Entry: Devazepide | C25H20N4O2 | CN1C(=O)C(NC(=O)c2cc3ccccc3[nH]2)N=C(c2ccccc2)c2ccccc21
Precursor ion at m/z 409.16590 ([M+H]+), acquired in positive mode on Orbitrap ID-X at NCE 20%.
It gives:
<mz_values>144.04454 146.06018 221.10785 249.10269 266.12936 409.16659</mz_values>
<intensity_values>5 3 41 100 8 6</intensity_values>
<annotation>"C9H6NO+" "C9H8NO+" "C15H13N2+" "C16H13N2O+" "C16H16N3O+" "C25H21N4O2+"</annotation>
